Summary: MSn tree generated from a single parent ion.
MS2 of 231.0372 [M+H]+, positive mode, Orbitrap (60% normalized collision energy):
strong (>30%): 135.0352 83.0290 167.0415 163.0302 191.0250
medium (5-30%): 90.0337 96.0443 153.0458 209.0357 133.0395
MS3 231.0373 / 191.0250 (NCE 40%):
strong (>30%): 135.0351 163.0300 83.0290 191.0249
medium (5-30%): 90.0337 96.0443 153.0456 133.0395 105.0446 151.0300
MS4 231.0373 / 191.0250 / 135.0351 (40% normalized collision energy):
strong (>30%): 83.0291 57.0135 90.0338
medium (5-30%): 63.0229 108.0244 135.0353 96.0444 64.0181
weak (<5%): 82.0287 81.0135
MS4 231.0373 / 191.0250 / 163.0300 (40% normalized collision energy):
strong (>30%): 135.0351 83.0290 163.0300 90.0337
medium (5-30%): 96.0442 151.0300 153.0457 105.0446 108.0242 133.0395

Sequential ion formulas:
C9H6F3N2O2+, minus F2H2 gives C9H4FN2O2+, minus C2O2 gives C7H4FN2+
C9H6F3N2O2+, minus F2H2 gives C9H4FN2O2+, minus CO gives C8H4FN2O+
Q: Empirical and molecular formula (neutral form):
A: C9H5F3N2O2
Q: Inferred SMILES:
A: O=C(O)c1c(C(F)(F)F)nc2ccccn12
